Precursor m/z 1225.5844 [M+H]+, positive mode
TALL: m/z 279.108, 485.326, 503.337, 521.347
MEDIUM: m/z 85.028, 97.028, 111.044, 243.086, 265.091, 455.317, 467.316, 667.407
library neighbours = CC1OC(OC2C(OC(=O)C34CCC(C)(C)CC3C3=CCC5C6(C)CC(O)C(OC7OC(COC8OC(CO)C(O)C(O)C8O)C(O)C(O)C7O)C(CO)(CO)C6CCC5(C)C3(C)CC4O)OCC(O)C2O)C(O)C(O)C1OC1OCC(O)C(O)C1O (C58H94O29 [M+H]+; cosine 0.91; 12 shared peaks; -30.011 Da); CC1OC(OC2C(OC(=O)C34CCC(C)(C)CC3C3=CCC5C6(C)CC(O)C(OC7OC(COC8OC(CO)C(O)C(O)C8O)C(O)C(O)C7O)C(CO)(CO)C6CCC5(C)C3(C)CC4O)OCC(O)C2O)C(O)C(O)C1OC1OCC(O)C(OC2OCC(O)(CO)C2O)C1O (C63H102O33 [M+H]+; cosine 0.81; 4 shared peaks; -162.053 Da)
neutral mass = 1224.5775
formula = C57H92O28
fragments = 667.407 C36H59O11+, 279.108 C11H19O8+, 265.091 C10H17O8+, 97.028 C5H5O2+, 85.028 C4H5O2+
class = Lipids and lipid-like molecules > Prenol lipids > Terpene glycosides
np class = Terpenoids > Triterpenoids
smiles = CC1OC(OC2C(OC(=O)C34CCC(C)(C)CC3C3=CCC5C6(C)CC(O)C(OC7OC(CO)C(O)C(O)C7O)C(CO)(CO)C6CCC5(C)C3(C)CC4O)OCC(O)C2O)C(O)C(O)C1OC1OCC(O)C(OC2OCC(O)(CO)C2O)C1O
name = Platycodin D
instrument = Orbitrap ID-X
collision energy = 20% (normalized)
